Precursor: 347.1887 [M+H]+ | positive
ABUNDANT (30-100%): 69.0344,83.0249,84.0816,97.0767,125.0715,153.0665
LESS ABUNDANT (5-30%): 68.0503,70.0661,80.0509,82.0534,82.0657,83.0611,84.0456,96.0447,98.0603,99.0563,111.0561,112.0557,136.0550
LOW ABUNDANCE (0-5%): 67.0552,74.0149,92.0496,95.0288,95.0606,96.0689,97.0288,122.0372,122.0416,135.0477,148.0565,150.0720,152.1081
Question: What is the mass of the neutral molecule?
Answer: 346.1805
Question: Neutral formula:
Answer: C18H23FN4O2
Question: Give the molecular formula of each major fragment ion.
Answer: 153.0665 C7H9N2O2+, 97.0767 C5H9N2+, 84.0816 C5H10N+
Question: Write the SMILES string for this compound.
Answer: Cc1noc(CCCC(=O)N2CCC(Nc3ccc(F)cc3)CC2)n1
Question: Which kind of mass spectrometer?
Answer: Bruker timsTOF Pro 2
Question: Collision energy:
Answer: 60 eV
Question: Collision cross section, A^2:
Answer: 184.8
